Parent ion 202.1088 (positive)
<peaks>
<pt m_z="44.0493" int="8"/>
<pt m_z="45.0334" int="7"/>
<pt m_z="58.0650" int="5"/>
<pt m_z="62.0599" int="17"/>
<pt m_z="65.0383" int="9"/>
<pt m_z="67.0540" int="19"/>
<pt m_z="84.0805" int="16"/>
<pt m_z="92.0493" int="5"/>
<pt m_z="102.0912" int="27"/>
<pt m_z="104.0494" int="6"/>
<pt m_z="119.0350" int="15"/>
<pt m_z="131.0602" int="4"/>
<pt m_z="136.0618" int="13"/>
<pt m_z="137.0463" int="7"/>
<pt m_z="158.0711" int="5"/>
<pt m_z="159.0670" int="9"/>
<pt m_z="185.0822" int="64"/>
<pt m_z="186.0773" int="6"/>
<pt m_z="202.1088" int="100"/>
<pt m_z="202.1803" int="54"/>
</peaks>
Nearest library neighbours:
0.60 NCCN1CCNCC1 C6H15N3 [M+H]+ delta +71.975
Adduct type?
[M+H-H2O]+
Based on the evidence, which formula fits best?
C10H13N5O
Give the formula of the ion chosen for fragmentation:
C10H12N5+
For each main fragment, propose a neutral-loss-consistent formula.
186.0773 C9H8N5+; 185.0822 C10H9N4+; 159.0670 C8H7N4+; 136.0618 C5H6N5+; 119.0350 C5H3N4+; 84.0805 C5H10N+; 67.0540 C5H7+; 65.0383 C5H5+
List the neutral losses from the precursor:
H3N (ammonia) to 185.0822
Do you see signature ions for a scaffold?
136.0618 = protonated adenine
Rings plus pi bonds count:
7
Classification:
Imidazopyrimidines
What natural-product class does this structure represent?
Alkaloids / Pseudoalkaloids
Identity:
trans-Zeatin
Give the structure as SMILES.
OCC(C)=CCNc1ncnc2nc[nH]c12
Instrument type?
Orbitrap ID-X, MSn scans merged into one pseudo-MS2
Collision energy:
NCE 20/40/45/60 merged
